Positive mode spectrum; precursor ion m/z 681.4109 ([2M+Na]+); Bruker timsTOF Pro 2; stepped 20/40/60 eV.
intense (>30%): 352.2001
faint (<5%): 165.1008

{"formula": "C19H27N3O2", "precursor_ion": "C38H54N6NaO4+", "rdbe": "8", "smiles": "C=CCCC(NC(=O)N1CCCN(C(C)=O)CC1)c1ccccc1"}
